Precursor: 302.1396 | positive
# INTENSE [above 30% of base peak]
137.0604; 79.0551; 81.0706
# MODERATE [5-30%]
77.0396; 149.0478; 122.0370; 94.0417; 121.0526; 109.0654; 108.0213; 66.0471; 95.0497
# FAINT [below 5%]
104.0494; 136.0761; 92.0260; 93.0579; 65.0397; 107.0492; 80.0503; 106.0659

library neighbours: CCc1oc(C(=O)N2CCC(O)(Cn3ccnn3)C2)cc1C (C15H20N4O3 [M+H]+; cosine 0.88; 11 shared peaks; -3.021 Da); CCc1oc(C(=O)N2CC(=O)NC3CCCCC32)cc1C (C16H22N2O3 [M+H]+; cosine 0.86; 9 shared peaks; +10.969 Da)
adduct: [M+H]+
formula: C17H19NO4
fragments: 149.0478 C8H7NO2+; 137.0604 C8H9O2+; 81.0706 C6H9+; 79.0551 C6H7+; 77.0396 C6H5+
smiles: CCc1oc(C(=O)N2CCOc3ccc(OC)cc32)cc1C
instrument: Bruker timsTOF Pro 2
collision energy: 60 eV
ccs: 170.6
